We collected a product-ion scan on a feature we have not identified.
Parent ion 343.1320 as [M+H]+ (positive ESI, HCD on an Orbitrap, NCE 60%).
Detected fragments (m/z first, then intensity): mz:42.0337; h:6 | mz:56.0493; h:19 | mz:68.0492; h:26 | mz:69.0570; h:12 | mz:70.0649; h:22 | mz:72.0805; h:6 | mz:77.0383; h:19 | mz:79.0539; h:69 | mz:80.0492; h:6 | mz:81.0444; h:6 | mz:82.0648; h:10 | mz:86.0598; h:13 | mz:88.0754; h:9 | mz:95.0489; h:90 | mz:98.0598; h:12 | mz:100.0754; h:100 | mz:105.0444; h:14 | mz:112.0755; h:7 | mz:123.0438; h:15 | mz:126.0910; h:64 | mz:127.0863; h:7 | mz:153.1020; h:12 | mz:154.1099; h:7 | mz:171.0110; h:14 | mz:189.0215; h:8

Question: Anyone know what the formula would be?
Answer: C15H22N2O5S
Question: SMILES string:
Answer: COc1ccccc1S(=O)(=O)N1CC(O)C(N2CCOCC2)C1
Question: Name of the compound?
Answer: rac-(3R,4R)-1-(2-methoxybenzenesulfonyl)-4-(morpholin-4-yl)pyrrolidin-3-ol
